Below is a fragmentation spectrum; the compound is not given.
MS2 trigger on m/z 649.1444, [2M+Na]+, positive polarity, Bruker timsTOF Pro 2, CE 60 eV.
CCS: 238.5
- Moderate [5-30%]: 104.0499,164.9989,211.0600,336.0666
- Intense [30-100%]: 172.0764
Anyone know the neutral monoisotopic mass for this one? 313.0773. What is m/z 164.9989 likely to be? C6H6NaO2S+. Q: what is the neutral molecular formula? C17H15NO3S. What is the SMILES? Cc1oc(-c2ccccc2)nc1CS(=O)(=O)c1ccccc1.
